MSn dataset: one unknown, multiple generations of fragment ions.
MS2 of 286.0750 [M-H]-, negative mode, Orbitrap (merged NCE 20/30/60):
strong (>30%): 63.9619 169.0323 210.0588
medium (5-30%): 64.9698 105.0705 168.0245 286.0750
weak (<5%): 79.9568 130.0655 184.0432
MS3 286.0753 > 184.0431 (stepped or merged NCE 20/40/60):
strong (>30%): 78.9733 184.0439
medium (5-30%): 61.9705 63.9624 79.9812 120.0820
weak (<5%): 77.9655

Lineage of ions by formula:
C12H16NO5S- -(C4H6O3)-> C8H10NO2S-
- What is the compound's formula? C12H17NO5S
- Tentative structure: C(COC)(NS(=O)(=O)c1ccc(C)cc1C)C(=O)O
